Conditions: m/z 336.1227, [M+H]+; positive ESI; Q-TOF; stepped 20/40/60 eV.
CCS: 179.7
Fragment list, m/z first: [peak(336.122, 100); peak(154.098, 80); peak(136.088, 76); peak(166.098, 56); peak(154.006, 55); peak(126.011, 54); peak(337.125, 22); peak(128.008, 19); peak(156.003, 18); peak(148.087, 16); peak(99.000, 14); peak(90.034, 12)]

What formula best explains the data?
C15H18ClN5O2
Q: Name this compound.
5-chloro-4-methyl-N-{[(2S,3S)-2-(5-methyl-4H-1,2,4-triazol-3-yl)oxolan-3-yl]methyl}pyridine-3-carboxamide
What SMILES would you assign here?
Cc1nnc(C2OCCC2CNC(=O)c2cncc(Cl)c2C)[nH]1
